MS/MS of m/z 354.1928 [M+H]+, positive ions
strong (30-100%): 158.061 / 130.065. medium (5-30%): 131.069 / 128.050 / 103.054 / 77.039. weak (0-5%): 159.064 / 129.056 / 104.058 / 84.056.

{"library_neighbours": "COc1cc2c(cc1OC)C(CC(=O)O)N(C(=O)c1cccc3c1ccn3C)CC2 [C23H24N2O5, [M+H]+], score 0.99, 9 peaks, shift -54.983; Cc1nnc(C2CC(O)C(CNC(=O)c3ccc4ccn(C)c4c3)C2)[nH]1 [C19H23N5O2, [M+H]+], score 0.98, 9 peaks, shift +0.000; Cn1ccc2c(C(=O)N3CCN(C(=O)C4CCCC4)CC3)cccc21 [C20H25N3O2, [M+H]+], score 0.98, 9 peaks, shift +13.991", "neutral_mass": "353.1852", "formula": "C19H23N5O2", "fragments": "158.061 C10H8NO+, 130.065 C9H8N+, 128.050 C9H6N+, 77.039 C6H5+", "groups": "amide, alcohol, benzene ring, indole", "smiles": "Cn1cnnc1C1CC(O)C(CNC(=O)c2ccc3ccn(C)c3c2)C1", "instrument": "Bruker timsTOF Pro 2", "collision_energy": "60 eV", "ccs": "189.4"}
